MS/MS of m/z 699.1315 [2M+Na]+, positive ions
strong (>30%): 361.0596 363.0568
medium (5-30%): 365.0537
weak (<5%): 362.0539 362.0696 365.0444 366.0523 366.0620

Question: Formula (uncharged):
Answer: C15H16Cl2N4O
Question: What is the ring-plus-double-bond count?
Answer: 9
Question: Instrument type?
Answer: Bruker timsTOF Pro 2
Question: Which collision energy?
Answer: 40 eV
Question: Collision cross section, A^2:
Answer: 271.1
